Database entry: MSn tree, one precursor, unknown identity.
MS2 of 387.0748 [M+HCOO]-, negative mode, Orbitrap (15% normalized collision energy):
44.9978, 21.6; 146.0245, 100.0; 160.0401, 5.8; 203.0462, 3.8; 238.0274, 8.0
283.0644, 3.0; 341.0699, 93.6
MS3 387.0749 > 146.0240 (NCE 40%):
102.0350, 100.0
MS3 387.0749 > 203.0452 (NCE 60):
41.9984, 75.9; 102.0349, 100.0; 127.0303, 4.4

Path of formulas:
C19H16ClN2O5- -(C11H12ClNO3)-> C8H4NO2-
C19H16ClN2O5- -(C9H9ClO2)-> C10H7N2O3-
FORMULA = C18H15ClN2O3
SMILES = N#Cc1ccc(C(=O)OCC(=O)NCCc2ccc(Cl)cc2)cc1
